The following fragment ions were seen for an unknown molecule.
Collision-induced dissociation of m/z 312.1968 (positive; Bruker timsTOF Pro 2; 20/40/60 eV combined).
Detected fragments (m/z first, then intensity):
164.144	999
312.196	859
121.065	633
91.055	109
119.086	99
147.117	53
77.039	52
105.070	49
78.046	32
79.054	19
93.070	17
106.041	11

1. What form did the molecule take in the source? [M+H-H2O]+
2. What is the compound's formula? C20H27NO3
3. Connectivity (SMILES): C1C2CC3CC(C2)C(O)(CNC(=O)Cc2ccc(OC)cc2)C1C3
